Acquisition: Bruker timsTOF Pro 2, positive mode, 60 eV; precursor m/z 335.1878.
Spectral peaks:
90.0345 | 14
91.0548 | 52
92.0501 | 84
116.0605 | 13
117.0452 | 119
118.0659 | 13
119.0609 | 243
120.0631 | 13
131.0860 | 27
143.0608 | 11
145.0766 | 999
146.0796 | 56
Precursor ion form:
[M+H]+
Deduce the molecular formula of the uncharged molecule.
C20H22N4O
SMILES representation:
Cc1cccc2nc(CNC(=O)NC3CCc4ccccc4C3)cn12
